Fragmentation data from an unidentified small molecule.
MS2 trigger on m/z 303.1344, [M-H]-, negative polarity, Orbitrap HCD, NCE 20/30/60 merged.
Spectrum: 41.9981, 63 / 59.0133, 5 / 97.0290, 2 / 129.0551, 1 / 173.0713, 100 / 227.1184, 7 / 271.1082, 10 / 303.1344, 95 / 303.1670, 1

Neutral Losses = CH4O (methanol) to 271.1082
Formula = C16H20N2O4
Smiles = COCC(C)(CC(=O)O)NC(=O)c1cccc2c1ccn2C
